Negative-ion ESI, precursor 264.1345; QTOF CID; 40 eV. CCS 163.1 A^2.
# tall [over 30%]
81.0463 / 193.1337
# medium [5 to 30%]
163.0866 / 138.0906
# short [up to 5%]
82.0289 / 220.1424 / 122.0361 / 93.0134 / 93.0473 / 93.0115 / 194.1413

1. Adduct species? [M-H]-
2. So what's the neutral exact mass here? 265.1426
3. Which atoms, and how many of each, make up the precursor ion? C13H18N3O3-
4. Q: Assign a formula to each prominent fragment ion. 220.1424 C12H18N3O-; 163.0866 C9H11N2O-; 138.0906 C8H12NO-; 82.0289 C4H4NO-; 81.0463 C4H5N2-
5. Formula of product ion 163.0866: C9H11N2O-
6. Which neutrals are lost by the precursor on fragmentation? CO2 (carbon dioxide) to 220.1424
7. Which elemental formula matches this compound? C13H19N3O3
8. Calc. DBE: 6
9. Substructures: carboxylic acid; amide; piperidine; pyrazole
10. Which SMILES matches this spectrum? Cn1cc(C(=O)N2CCCCC2CCC(=O)O)cn1
